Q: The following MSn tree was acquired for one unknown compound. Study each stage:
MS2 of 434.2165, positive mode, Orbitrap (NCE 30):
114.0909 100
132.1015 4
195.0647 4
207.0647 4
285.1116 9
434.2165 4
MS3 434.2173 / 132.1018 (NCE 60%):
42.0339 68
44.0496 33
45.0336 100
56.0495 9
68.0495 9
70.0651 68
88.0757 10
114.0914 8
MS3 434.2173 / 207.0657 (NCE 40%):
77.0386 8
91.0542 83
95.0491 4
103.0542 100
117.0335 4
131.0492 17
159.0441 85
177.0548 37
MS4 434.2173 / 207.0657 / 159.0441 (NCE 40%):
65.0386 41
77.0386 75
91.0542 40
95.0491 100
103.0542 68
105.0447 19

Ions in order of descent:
C23H32NO7+, minus C17H18O5 gives C6H14NO2+
C23H32NO7+, minus C12H21NO3 gives C11H11O4+, minus CH4O2 gives C10H7O2+
Which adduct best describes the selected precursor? [M+H]+. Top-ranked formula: C23H31NO7. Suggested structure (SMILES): COc1c(C)c2c(c(O)c1CC=C(C)CCC(=O)OCCN1CCOCC1)C(=O)OC2. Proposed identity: mycophenolate mofetil.
